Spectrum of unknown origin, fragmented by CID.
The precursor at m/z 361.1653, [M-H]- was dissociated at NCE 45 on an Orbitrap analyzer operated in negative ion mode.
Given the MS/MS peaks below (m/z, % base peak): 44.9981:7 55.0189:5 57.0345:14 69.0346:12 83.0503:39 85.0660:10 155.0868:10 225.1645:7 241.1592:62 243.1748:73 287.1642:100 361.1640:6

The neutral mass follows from [M-H]- as 361.1653 + 1.0073 = 362.1726 Da.
Note: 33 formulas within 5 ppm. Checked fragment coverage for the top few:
C20H26O6 -1.0 ppm, 100%
C11H28FN4O6P -1.3 ppm, 100%
C21H22N4O2 -4.7 ppm, 100%
C12H24FN8O2P -5.0 ppm, 100%
Rather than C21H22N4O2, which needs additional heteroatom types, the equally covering C20H26O6 is selected (-1.0 ppm, RDBE 8).
Diagnostic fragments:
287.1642 C18H23O3-, loss of C2H2O3
243.1748 C17H23O-, loss of C3H2O5
241.1592 C17H21O-, loss of C3H4O5
225.1645 C17H21-, loss of C3H4O6
155.0868 C12H11-, loss of C8H14O6
85.0660 C5H9O-, loss of C15H16O5
83.0503 C5H7O-, loss of C15H18O5
69.0346 C4H5O-, loss of C16H20O5
57.0345 C3H5O-, loss of C17H20O5
For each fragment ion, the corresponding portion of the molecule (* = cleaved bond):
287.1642 *C=C(*)CCC1(C)C(C)CCC23COC(=O)C2=CC(O)CC31
Best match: CC1CCC23COC(=O)C2=CC(O)CC3C1(C)CCC1=CC(=O)OC1O [C20H26O6]
